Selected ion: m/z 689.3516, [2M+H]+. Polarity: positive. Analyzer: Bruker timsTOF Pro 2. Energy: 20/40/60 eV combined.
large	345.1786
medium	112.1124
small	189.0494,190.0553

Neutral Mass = 344.1712
Formula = C17H23F3N2O2
Precursor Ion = C34H47F6N4O4+
Fragments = 345.1786 C17H24F3N2O2+, 112.1124 C7H14N+
Smiles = CC1(C)CCCNC1C(=O)NCc1ccc(OCC(F)(F)F)cc1
Name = 3,3-dimethyl-N-{[4-(2,2,2-trifluoroethoxy)phenyl]methyl}piperidine-2-carboxamide
